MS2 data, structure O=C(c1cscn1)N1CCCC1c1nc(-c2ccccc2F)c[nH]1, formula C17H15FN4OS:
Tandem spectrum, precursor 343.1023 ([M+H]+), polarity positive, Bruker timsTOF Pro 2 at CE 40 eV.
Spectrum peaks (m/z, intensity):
strong (>30%): 215.099 [C13H12FN2+]
medium (5-30%): 111.986 [C4H2NOS+] 136.057 200.075 [C12H9FN2+]
weak (<5%): 213.083 [C13H10FN2+] 202.090 [C12H11FN2+]
CCS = 178.4
